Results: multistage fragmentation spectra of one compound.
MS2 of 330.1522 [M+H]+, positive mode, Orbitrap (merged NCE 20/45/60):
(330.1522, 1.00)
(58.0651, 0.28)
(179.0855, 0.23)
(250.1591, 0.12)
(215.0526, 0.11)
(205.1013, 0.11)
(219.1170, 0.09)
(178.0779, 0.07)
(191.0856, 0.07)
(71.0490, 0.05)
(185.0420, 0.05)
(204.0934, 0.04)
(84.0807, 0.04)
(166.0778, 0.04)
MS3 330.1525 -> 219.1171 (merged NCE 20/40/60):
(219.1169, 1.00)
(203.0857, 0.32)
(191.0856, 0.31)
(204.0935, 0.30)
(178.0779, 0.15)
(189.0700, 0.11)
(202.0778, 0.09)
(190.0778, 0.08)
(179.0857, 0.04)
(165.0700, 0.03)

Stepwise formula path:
C19H24NO2S+ -(C2H9NO2S)-> C17H15+
Q: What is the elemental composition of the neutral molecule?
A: C19H23NO2S
Q: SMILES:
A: CN(C)CCCC1c2ccccc2-c2ccccc2CS1(=O)=O
